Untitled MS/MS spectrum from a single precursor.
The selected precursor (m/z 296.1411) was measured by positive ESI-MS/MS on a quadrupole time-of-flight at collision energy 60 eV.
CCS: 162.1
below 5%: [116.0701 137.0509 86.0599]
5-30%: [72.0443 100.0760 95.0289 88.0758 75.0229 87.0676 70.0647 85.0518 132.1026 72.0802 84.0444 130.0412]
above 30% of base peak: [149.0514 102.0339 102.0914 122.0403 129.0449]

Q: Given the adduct [M+H]+, what is the neutral mass? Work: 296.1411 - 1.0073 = 295.1338 Da.
Tolerance 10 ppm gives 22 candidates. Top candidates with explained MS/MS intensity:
C14H18FN3O3 +2.0 ppm, 100%
C14H21N3O2S -5.5 ppm, 100%
C12H15F2N7 -6.4 ppm, 97%
Candidates C14H18FN3O3 and C14H21N3O2S explain the spectrum equally; C14H18FN3O3 is correct (+2.0 ppm, RDBE 7).
What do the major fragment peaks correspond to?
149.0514 C8H6FN2+, loss of C6H13NO3
129.0449 C8H5N2+, loss of C6H14FNO3
102.0914 C5H12NO+, loss of C9H7FN2O2
102.0339 C7H4N+, loss of C7H15FN2O3
100.0760 C5H10NO+, loss of C9H9FN2O2
88.0758 C4H10NO+, loss of C10H9FN2O2
87.0676 C4H9NO+, loss of C10H10FN2O2
72.0443 C3H6NO+, loss of C11H13FN2O2
70.0647 C4H8N+, loss of C10H11FN2O3
Each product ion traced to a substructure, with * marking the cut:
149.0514 *Cc1nc2c(F)cccc2[nH]1
129.0449 *Cc1nc2c(*)cccc2[nH]1
102.0914 *CN(C*)CCOC
100.0760 *CN(C*)CCOC
These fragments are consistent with methyl 2-{[(4-fluoro-1H-1,3-benzodiazol-2-yl)methyl](2-methoxyethyl)amino}acetate, C14H18FN3O3 (COCCN(CC(=O)OC)Cc1nc2c(F)cccc2[nH]1).
